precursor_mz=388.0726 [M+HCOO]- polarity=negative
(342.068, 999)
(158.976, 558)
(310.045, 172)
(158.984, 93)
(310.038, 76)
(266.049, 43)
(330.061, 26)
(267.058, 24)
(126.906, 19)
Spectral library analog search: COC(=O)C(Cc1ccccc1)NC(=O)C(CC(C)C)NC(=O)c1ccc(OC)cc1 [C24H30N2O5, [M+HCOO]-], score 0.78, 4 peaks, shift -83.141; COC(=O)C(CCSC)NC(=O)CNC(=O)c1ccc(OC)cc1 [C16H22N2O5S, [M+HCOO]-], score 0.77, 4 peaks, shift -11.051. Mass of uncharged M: 343.0742. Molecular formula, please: C16H19Cl2NO3. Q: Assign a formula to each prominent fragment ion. 342.068 C16H18Cl2NO3-; 310.038 C15H14Cl2NO2-; 158.976 C7H5Cl2-. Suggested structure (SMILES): COC(=O)C1(NC(=O)Cc2ccc(Cl)c(Cl)c2)CCCCC1. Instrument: Bruker timsTOF Pro 2. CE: 20 eV. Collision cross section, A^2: 186.8.
